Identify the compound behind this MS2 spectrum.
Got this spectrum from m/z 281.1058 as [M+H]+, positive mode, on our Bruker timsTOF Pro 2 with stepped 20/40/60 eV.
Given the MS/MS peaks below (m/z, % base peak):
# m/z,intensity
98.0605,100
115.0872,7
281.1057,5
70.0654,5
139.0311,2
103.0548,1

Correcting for [M+H]+, the parent compound comes out at 281.1058 - 1.0073 = 280.0985 Da.
Of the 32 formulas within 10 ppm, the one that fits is C14H17ClN2O2 (+2.4 ppm, RDBE 7).
Peak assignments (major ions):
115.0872 C5H11N2O+, loss of C9H7ClO
98.0605 C5H8NO+, loss of C9H10ClNO
70.0654 C4H8N+, loss of C10H10ClNO2; pyrrolinium (proline/pyrrolidine immonium)
Verdict: CN1CC(NC(=O)CCc2cccc(Cl)c2)CC1=O (formula C14H17ClN2O2).
